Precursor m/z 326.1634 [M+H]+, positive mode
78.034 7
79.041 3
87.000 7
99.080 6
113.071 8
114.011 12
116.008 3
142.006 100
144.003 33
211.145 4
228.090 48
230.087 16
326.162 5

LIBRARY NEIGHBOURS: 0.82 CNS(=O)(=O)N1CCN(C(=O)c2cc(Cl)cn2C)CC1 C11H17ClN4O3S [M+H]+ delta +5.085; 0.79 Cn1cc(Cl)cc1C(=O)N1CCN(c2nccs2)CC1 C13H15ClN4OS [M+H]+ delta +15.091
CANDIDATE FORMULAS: C16H24ClN3O2 (+1.3 ppm), C15H29Cl2NO2 (-4.3 ppm), C11H21F6N3O (-8.5 ppm); 32 CHNOPSFCl formulas within 10 ppm
FORMULA: C16H24ClN3O2
FRAGMENTS: 228.090 C10H15ClN3O+; 211.145 C11H19N2O2+; 142.006 C6H5ClNO+; 114.011 C5H5ClN+; 113.071 C5H9N2O+; 99.080 C6H11O+; 78.034 C5H4N+
SMILES: Cn1cc(Cl)cc1C(=O)N1CCN(C(=O)CC(C)(C)C)CC1
INSTRUMENT: Bruker timsTOF Pro 2
COLLISION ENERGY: stepped 20/40/60 eV
CCS: 184.1
